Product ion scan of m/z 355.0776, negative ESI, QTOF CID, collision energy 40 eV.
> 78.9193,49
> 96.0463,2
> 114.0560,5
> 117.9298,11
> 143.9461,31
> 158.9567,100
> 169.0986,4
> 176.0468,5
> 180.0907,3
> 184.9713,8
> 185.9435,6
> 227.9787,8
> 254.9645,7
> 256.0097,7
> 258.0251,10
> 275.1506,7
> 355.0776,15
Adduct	[M-H]-
Formula	C14H21BrN4O2
Fragments	275.1506 C14H19N4O2-, 258.0251 C9H13BrN3O-, 256.0097 C9H11BrN3O-, 254.9645 C8H6BrN3O2-, 227.9787 C7H7BrN3O-, 158.9567 C4H4BrN2-, 143.9461 C4H3BrN-, 78.9193 Br-
Diagnostic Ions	78.9193 = bromide
Rdbe	6
Name	4-(4-bromo-3-methyl-1H-pyrazole-5-carbonyl)-3-methyl-1-(2-methylpropyl)piperazin-2-one
Smiles	c1(Br)c(C)n[nH]c1C(=O)N1CCN(CC(C)C)C(=O)C1C
